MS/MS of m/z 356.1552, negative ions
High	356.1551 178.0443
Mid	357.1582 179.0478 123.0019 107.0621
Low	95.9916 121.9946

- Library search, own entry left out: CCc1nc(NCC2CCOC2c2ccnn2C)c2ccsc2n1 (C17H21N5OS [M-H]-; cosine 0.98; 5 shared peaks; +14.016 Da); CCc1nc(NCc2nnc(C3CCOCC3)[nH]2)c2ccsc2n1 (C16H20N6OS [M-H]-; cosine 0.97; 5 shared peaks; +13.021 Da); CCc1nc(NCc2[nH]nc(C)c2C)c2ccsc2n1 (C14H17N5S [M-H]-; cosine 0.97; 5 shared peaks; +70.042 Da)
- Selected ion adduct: [M-H]-
- Which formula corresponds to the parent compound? C18H23N5OS
- Present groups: thiophene; pyrazole; pyrimidine
- Putative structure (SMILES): CCc1nc(NCC2CCOC2c2ccnn2CC)c2ccsc2n1
- What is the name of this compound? 2-ethyl-N-{[(2R,3S)-2-(1-ethyl-1H-pyrazol-5-yl)oxolan-3-yl]methyl}thieno[2,3-d]pyrimidin-4-amine
- Instrument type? Bruker timsTOF Pro 2
- Which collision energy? stepped 20/40/60 eV
- Collision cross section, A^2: 185.5
